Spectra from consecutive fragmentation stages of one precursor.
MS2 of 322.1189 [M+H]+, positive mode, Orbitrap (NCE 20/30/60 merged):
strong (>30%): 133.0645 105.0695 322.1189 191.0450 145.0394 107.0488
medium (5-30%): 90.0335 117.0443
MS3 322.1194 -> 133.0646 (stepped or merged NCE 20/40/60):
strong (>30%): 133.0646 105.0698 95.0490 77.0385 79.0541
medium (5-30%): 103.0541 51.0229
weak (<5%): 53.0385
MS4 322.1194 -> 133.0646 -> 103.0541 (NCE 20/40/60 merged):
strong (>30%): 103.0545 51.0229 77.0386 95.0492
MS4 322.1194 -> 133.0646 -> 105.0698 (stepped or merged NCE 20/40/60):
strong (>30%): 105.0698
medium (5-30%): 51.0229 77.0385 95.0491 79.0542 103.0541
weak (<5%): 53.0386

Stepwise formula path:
C18H16N3O3+ -(C9H7N3O2)-> C9H9O+ -(CH2O)-> C8H7+
C18H16N3O3+ -(C9H7N3O2)-> C9H9O+ -(CO)-> C8H9+
Question: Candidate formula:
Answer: C18H15N3O3
Question: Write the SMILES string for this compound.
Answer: n1[nH]c(=O)c2ccccc2c1C(=O)NC1COc2ccccc2C1
